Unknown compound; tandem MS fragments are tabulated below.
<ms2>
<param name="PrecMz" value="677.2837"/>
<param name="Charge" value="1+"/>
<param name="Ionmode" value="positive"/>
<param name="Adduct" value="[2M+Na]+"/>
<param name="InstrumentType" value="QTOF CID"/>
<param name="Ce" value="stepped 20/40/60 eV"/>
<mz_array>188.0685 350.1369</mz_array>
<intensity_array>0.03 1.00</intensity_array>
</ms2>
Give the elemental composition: C19H21NO4. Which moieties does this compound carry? carboxylic acid; amide; methoxy; benzene ring. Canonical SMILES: COc1cccc(C(=O)NC(CC(=O)O)c2cccc(C)c2)c1C.
